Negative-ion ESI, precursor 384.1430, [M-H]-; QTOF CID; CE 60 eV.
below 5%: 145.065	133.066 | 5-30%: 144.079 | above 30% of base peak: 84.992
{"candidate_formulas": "C10H24F4N5O4P (+0.2 ppm), C19H22F3NO4 (+0.5 ppm), C15H26F2NO6P (+9.6 ppm); 93 CHNOPSFCl formulas within 10 ppm", "formula": "C19H22F3NO4", "precursor_ion": "C19H21F3NO4-", "fragments": "145.065 C10H9O-; 84.992 CF3O-", "smiles": "O=C(NC1(c2cccc(OC(F)(F)F)c2)CCOCC1)C1CC12CCOC2"}
